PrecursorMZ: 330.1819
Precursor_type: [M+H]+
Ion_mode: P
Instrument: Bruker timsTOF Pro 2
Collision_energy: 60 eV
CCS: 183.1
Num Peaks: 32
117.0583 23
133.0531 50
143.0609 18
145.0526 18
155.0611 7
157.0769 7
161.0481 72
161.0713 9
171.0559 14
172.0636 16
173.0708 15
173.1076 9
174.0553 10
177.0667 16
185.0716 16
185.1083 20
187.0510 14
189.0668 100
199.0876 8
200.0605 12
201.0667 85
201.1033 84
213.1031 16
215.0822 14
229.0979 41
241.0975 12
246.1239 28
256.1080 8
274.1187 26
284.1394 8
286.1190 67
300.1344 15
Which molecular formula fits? C18H23N3O3
Determine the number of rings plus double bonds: 9
Structural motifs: amide, aniline nitrogen, benzene ring, pyridine, pyrrolidine
Top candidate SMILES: CCOc1cc2nccc(N3CCC(C(N)=O)C3)c2cc1OCC
